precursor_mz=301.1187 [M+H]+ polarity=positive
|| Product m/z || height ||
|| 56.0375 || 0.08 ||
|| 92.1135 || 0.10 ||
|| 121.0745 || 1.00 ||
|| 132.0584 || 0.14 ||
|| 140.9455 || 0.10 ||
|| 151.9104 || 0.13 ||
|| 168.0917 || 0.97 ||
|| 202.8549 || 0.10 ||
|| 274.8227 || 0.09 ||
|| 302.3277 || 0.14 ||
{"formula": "C16H16N2O4", "fragments": "132.0584 C9H8O+, 121.0745 C7H9N2+", "smiles": "Cn1cccc1C(=O)NC(C(=O)O)c1ccc2c(c1)CCO2", "name": "2-(2,3-dihydro-1-benzofuran-5-yl)-2-[(1-methyl-1H-pyrrol-2-yl)formamido]acetic acid", "instrument": "Bruker timsTOF Pro 2", "collision_energy": "60 eV", "ccs": "252.4"}
